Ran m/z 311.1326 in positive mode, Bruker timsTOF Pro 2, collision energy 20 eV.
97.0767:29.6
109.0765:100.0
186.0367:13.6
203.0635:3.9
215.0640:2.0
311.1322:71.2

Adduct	[M+H]+
Neutral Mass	310.1241
Candidate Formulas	C12H21F2N2O3P (-1.5 ppm), C8H18F4N4O4 (-3.5 ppm), C14H25ClFO2P (-3.7 ppm), C14H16F2N4O2 (+3.8 ppm); 38 CHNOPSFCl formulas within 10 ppm
Formula	C14H16F2N4O2
Smiles	Cc1n[nH]c(C)c1CNC(=O)c1cccnc1OCC(F)F
Name	2-(2,2-difluoroethoxy)-N-[(3,5-dimethyl-1H-pyrazol-4-yl)methyl]pyridine-3-carboxamide
